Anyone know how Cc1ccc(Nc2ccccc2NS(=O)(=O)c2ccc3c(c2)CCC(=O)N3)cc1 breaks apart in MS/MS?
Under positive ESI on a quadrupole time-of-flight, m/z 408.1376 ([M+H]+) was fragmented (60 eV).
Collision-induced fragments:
>30%: [183.0923, 197.1081, 198.1148]
5-30%: [107.0605, 158.0842, 182.0843]
<5%: [119.0603, 169.0768]
CCS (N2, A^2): 200.9
